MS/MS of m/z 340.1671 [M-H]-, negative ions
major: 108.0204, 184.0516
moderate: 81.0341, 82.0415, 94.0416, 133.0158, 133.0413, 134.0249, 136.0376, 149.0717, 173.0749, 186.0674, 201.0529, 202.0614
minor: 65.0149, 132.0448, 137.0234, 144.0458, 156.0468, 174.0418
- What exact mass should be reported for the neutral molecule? 341.1739
- Molecular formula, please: C19H23N3O3
- What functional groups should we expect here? amide, methoxy, benzene ring, pyrazole
- Output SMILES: COc1cccc(Cn2nccc2NC(=O)CC2C=CCC2)c1OC
- Which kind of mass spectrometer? Bruker timsTOF Pro 2
- CE: 60 eV
- Collision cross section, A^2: 186.1
